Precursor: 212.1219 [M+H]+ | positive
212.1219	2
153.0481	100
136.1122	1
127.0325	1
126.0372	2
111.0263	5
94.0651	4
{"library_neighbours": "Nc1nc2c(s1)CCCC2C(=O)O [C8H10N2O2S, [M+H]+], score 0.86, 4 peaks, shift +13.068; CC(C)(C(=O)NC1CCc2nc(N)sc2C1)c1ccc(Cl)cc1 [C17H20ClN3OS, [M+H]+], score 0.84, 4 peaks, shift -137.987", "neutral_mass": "211.1143", "formula": "C10H17N3S", "smiles": "CCCNC1CCc2nc(N)sc2C1", "instrument": "Orbitrap ID-X", "collision_energy": "NCE 30"}
